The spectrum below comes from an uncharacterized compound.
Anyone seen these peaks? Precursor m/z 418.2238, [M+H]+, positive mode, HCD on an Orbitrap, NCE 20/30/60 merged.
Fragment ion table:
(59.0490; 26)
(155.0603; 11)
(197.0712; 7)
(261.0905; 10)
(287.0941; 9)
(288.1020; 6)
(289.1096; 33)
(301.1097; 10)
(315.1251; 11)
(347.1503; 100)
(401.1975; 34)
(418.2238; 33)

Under [M+H]+, neutral M equals 418.2238 - 1.0073 = 417.2165 Da.
Note: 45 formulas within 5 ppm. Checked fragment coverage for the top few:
C24H27N5O2 +0.1 ppm, 100%
C18H34F3NO4S +1.1 ppm, 89%
C24H35NOS2 +1.2 ppm, 89%
C16H31N7O4S +1.7 ppm, 93%
C19H28ClN9 +2.2 ppm, 90%
C24H27N5O2 (+0.1 ppm, RDBE 14) gives the best fit to the product ions.
Proposed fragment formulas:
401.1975 C24H25N4O2+, loss of ammonia (H3N)
347.1503 C20H19N4O2+, loss of C4H9N
289.1096 C17H13N4O+, loss of C7H15NO
155.0603 C10H7N2+, loss of C14H21N3O2
59.0490 C3H7O+, loss of C21H21N5O
Substructure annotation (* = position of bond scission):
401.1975 *C1CCN(c2cccc3ccc(-n4cnc5cc(OCCOC)ccc54)nc23)CC1
59.0490 *CCOC
To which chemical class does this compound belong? Organoheterocyclic compounds > Quinolines and derivatives > Aminoquinolines and derivatives
Match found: C24H27N5O2 / COCCOc1ccc2c(c1)ncn2-c1ccc2cccc(N3CCC(N)CC3)c2n1
